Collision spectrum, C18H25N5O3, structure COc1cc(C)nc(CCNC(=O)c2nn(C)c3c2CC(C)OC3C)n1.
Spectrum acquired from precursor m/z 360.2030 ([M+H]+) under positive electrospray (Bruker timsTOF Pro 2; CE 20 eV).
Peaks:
360.203=100 [C18H26N5O3+]
210.125=7 [C10H16N3O2+]
193.098=8 [C10H13N2O2+]
151.087=99 [C8H11N2O+]
CCS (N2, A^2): 191.2
